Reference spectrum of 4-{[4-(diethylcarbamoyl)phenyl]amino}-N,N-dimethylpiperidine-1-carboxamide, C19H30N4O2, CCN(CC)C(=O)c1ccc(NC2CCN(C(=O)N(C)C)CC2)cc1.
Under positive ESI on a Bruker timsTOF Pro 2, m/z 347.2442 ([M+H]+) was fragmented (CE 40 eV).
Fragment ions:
67.055 (5, C5H7+), 72.045 (44, C3H6NO+), 100.076 (5, C5H10NO+), 101.071 (6, C4H9N2O+), 110.060 (28, C6H8NO+), 120.045 (7, C7H6NO+), 146.024 (31), 146.061 (7, C9H8NO+), 155.118 (6, C8H15N2O+), 158.060 (2, C10H8NO+), 184.076 (2, C12H10NO+), 201.066 (4), 203.118 (13, C12H15N2O+), 217.134 (6, C13H17N2O+), 219.113 (4), 229.098 (23, C13H13N2O2+), 231.150 (13, C14H19N2O+), 274.155 (100, C15H20N3O2+)
Ion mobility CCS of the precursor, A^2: 194.0
